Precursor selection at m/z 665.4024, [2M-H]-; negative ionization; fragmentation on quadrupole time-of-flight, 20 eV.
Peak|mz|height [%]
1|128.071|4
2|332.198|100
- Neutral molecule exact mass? 333.2052
- Molecular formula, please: C18H27N3O3
- What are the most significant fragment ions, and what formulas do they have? 332.198 C18H26N3O3-; 128.071 C6H10NO2-
- Molecular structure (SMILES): CN(C)CC(Cc1ccccc1)NC(=O)N1CCCC(C(=O)O)C1
